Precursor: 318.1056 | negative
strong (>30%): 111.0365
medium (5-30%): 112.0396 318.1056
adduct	[M-H]-
neutral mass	319.1132
formula	C16H15F2N3O2
fragments	111.0365 C5H4FN2-
smiles	O=C(Nc1ccncc1F)NC1CCCOc2cc(F)ccc21
instrument	Bruker timsTOF Pro 2
collision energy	20 eV
ccs	175.8
